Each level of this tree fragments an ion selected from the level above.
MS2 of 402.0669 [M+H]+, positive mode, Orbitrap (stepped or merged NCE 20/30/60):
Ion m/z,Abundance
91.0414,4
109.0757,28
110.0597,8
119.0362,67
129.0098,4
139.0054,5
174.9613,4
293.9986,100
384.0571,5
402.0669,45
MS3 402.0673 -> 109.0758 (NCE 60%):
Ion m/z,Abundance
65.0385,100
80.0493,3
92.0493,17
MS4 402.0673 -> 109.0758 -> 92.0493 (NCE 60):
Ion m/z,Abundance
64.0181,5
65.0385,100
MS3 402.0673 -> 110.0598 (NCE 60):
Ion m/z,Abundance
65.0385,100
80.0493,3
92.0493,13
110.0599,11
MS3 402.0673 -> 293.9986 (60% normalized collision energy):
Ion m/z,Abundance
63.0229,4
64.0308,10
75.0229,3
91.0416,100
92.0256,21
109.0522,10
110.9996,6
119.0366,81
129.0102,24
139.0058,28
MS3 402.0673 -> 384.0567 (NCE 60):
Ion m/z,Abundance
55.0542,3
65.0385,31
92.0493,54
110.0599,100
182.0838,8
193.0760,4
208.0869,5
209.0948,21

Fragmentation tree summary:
C19H17ClN3O3S+ -(C13H8ClNO3S)-> C6H9N2+ -(H3N)-> C6H6N+
C19H17ClN3O3S+ -(C6H8N2)-> C13H9ClNO3S+
C19H17ClN3O3S+ -(H2O)-> C19H15ClN3O2S+
- Provide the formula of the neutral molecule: C19H16ClN3O3S
- Canonical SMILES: O=C(NCc1ccccn1)c1ccc(NS(=O)(=O)c2cccc(Cl)c2)cc1
